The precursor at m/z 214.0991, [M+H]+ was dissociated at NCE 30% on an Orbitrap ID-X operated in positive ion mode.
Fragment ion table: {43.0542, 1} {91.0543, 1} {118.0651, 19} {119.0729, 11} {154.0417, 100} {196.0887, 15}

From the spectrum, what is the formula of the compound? C11H16ClNO. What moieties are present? alcohol, secondary amine, benzene ring, aryl chloride. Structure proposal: c1(Cl)ccccc1C(O)CNC(C)C. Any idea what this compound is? Clorprenaline.
